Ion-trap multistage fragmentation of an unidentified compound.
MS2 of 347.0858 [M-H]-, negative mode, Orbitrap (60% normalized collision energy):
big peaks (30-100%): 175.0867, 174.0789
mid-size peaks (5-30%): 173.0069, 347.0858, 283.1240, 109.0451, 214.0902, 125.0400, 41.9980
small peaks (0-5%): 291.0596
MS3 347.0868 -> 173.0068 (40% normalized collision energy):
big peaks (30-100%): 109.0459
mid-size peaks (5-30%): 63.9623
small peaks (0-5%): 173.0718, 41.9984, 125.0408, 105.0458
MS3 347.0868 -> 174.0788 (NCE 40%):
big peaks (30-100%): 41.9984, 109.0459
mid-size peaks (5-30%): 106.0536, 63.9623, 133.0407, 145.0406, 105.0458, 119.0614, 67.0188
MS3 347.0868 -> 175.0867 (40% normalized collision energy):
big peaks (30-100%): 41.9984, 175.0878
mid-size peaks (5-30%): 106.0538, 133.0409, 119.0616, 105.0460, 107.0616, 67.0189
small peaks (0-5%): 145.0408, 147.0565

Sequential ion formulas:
C17H16FN2O3S- -(C7H6FO2S)-> C10H10N2O-
C17H16FN2O3S- -(C7H5FO2S)-> C10H11N2O-
{"formula": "C17H17FN2O3S", "smiles": "Cc1cc(S(=O)(=O)Nc2ccc(N3CCCC3=O)cc2)ccc1F"}
